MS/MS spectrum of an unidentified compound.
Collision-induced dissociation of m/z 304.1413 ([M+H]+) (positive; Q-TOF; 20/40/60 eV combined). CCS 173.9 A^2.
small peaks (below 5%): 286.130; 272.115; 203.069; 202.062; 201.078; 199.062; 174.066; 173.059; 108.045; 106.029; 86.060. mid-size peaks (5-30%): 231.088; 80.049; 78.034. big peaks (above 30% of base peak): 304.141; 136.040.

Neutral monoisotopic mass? 303.1331. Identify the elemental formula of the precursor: C14H18N5O3+. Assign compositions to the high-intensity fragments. 231.088 C11H11N4O2+; 136.040 C7H6NO2+; 78.034 C5H4N+. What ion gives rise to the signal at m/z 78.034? C5H4N+. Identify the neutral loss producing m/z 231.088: C3H7NO. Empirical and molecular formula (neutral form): C14H17N5O3. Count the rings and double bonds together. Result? 9. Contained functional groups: amide; methoxy; pyridine; pyrazole. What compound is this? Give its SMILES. COc1ncccc1C(=O)Nc1cnn(CC(=O)N(C)C)c1.
